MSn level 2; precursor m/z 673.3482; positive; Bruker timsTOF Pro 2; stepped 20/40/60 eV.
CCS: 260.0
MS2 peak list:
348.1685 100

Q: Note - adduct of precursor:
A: [2M+Na]+
Q: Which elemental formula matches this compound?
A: C19H23N3O2
